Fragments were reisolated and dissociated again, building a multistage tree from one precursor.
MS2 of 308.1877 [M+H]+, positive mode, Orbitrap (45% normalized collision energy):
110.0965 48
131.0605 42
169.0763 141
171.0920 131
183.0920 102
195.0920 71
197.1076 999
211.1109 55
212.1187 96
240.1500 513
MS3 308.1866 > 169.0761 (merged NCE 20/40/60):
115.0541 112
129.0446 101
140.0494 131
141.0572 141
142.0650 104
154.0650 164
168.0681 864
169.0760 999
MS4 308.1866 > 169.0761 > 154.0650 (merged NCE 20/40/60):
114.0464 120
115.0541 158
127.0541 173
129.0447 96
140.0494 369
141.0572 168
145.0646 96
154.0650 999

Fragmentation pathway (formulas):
C18H22N5+ -(C7H13N3)-> C11H9N2+ -(HN)-> C11H8N+
What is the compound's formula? C18H21N5. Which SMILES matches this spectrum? c1cnc2nc(C3CCN(CCn4cccn4)CC3)ccc2c1. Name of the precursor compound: 2-{1-[2-(1H-pyrazol-1-yl)ethyl]piperidin-4-yl}-1,8-naphthyridine.
